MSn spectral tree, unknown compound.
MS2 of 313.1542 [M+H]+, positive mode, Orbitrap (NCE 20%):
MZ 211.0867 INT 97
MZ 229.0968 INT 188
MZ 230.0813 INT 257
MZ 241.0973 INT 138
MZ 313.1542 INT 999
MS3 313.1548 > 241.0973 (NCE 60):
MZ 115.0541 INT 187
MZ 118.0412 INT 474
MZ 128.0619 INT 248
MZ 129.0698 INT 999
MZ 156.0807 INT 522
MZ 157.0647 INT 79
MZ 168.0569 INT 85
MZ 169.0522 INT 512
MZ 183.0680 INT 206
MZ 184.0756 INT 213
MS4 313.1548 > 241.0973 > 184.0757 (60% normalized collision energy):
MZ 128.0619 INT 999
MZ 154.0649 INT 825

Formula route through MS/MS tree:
C18H21N2O3+ -(C4H8O)-> C14H13N2O2+ -(C2H3NO)-> C12H10NO+
Formula	C18H20N2O3
Smiles	COc1ccccc1-c1ccc(C(=O)NC2CCOCC2)nc1
